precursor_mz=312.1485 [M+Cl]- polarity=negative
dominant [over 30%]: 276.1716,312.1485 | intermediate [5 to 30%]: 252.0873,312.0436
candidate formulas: C15H23N3O2 (+0.3 ppm), C8H23N9S (-2.2 ppm), C10H24ClN7 (+3.3 ppm), C12H24FN3O3 (-3.9 ppm)
formula: C15H23N3O2
smiles: Cc1nnccc1C(=O)NC1(CO)CCCCCCC1
instrument: Orbitrap ID-X
collision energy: NCE 15
